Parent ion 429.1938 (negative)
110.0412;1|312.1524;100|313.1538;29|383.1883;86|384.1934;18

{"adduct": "[M+HCOO]-", "formula": "C21H25FN4O2", "groups": "amide, tertiary amine, urea, benzene ring, piperazine, aryl fluoride", "name": "N-ethyl-4-{[(4-fluorophenyl)carbamoyl](phenyl)methyl}piperazine-1-carboxamide", "smiles": "N1(C(=O)NCC)CCN(C(C(=O)Nc2ccc(F)cc2)c2ccccc2)CC1", "instrument": "Bruker timsTOF Pro 2", "collision_energy": "20/40/60 eV combined", "ccs": "286.4"}
